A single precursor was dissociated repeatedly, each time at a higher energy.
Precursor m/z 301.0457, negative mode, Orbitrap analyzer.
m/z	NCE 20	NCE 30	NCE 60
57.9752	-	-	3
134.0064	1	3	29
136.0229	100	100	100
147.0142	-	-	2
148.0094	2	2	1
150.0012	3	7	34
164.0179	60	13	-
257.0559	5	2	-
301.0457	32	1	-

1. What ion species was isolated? [M-H]-
2. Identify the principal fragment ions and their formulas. 164.0179 C8H6NOS-, 136.0229 C7H6NS-, 134.0064 C7H4NS-
3. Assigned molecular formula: C15H11FN2O2S
4. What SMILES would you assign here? O=C(Cn1c(=O)sc2ccccc21)Nc1cccc(F)c1
